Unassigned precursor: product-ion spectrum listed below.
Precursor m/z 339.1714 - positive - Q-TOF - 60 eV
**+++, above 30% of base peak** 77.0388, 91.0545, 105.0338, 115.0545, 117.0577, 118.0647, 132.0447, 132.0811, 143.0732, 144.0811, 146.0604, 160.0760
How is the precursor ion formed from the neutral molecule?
[M+H]+
Exact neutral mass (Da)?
338.1630
Deduce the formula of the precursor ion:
C20H23N2O3+
Assign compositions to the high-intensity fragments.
160.0760 C10H10NO+, 144.0811 C10H10N+, 132.0811 C9H10N+, 117.0577 C8H7N+, 115.0545 C9H7+, 105.0338 C7H5O+, 91.0545 C7H7+, 77.0388 C6H5+
Which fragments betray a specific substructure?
105.0338 = benzoyl, 91.0545 = benzyl/tropylium, 77.0388 = phenyl
Top-ranked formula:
C20H22N2O3
Substructures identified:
amide, aniline nitrogen, benzene ring, morpholine
Putative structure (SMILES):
O=C(c1ccccc1N1CCOCC1)N1CCOc2ccccc2C1
